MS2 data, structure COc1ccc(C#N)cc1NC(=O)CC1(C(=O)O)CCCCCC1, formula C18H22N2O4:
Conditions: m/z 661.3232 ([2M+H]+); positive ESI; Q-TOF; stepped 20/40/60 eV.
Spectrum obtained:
(95.0864 170) [C7H11+], (109.1016 168) [C8H13+], (149.0718 758) [C8H9N2O+], (285.1594 1000) [C17H21N2O2+], (331.1655 951) [C18H23N2O4+]
CCS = 259.8
